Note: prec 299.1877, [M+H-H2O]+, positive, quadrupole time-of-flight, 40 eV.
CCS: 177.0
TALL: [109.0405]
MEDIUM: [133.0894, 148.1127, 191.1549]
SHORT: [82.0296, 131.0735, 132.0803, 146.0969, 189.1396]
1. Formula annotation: C17H24N4O2
2. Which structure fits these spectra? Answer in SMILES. Cc1cccc2[nH]c(CNC(=O)N3CCCC3C(C)(C)O)nc12
3. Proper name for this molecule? 2-(2-hydroxypropan-2-yl)-N-[(4-methyl-1H-1,3-benzodiazol-2-yl)methyl]pyrrolidine-1-carboxamide
